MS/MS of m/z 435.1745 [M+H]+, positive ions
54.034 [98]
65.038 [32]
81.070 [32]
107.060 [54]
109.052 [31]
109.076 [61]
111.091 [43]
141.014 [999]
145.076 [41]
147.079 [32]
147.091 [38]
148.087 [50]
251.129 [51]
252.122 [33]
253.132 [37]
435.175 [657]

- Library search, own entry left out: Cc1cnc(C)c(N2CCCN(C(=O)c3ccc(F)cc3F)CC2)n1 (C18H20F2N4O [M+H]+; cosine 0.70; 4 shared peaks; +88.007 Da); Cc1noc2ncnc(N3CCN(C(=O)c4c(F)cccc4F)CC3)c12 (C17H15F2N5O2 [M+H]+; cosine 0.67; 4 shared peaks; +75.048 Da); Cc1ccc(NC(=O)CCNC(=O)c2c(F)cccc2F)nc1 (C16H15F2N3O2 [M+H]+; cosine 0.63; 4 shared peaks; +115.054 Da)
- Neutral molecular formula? C23H20F2N6O
- Assign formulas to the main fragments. 141.014 C7H3F2O+, 111.091 C6H11N2+, 109.076 C6H9N2+, 107.060 C6H7N2+
- Elucidated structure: Cc1nn(-c2ccc(Nc3ccc(NC(=O)c4c(F)cccc4F)cc3)nn2)c(C)c1C
- MS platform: Orbitrap ID-X
- Energy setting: merged NCE 20/60
